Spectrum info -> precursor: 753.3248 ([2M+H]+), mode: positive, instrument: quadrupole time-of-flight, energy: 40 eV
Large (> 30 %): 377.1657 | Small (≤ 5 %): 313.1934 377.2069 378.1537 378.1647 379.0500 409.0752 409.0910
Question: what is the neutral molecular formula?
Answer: C18H24N4O3S
Question: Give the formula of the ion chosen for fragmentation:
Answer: C36H49N8O6S2+
